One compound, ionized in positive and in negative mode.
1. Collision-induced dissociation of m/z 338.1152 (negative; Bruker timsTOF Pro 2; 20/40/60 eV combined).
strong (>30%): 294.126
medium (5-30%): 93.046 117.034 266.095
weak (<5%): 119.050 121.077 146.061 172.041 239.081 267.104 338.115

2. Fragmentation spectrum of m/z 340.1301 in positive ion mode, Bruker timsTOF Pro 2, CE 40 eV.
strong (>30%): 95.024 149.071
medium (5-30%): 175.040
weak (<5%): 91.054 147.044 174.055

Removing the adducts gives 339.1225 from 338.1152 as [M-H]-; 339.1228 from 340.1301 as [M+H]+.
What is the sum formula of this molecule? C18H17N3O4. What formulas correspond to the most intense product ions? from the [M+H]+ precursor, 175.040 C10H7O3+; 149.071 C8H9N2O+; 95.024 C4H3N2O+. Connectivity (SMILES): O=C(NCc1c(C(=O)O)oc2ccccc12)c1cnn(C2CCC2)c1.
